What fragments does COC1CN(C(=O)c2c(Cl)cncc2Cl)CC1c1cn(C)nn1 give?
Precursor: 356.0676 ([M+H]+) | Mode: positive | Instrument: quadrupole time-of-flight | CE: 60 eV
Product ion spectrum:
++ [5-30%]: m/z 80.0497 83.9762 94.0656 107.0612 121.0767
+++ [>30%]: m/z 109.9799 118.9458 145.9566 173.9516
CCS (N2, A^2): 173.8
